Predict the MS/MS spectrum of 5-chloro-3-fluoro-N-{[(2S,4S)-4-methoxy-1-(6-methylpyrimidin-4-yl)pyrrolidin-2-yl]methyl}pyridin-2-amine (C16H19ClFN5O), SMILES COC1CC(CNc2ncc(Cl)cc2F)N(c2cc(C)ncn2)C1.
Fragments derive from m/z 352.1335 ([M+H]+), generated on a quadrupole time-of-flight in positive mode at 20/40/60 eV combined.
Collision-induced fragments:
msms = {206.1292: 100, 134.0718: 75, 352.1341: 71, 174.1031: 48, 93.0450: 11, 122.0718: 9, 97.0650: 6, 211.0434: 6, 150.0663: 5, 146.0730: 5, 159.0795: 5, 165.0906: 5, 147.0920: 4, 109.0638: 4, 107.0607: 4}
Collision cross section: 178.0
